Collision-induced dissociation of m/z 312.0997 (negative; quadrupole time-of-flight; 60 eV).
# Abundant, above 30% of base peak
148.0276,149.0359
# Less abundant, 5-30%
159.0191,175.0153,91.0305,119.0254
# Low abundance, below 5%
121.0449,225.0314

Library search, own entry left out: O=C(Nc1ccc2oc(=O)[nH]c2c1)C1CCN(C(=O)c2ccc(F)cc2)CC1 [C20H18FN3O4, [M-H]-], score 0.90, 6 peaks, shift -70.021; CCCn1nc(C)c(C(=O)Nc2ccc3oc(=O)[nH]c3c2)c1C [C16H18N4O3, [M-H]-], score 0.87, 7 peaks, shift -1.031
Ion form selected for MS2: [M-H]-
Give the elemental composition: C16H15N3O4
Annotate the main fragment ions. 175.0153 C8H3N2O3-; 159.0191 C8H3N2O2-; 149.0359 C7H5N2O2-; 148.0276 C7H4N2O2-; 119.0254 C6H3N2O-; 91.0305 C5H3N2-
m/z 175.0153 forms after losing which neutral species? C8H11NO
SMILES: CC(C)Oc1cccnc1C(=O)Nc1ccc2oc(=O)[nH]c2c1
